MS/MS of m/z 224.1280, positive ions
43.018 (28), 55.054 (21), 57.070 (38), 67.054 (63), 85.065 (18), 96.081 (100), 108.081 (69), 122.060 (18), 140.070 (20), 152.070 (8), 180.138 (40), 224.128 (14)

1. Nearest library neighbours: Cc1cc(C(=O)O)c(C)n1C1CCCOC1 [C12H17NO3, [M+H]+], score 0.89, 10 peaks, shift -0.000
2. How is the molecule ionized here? [M+H]+
3. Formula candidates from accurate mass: C10H19F2NS (+0.4 ppm), C12H17NO3 (-0.5 ppm), C7H18ClN5O (+3.3 ppm), C6H18N5O2P (+4.1 ppm)
4. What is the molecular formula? C12H17NO3
5. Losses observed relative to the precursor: CO2 (carbon dioxide) to 180.138
6. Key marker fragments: 57.070 = butyl cation
7. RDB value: 5
8. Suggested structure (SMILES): Cc1cc(C(=O)O)c(C)n1C1CCOCC1
9. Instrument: Orbitrap ID-X
10. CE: NCE 30%
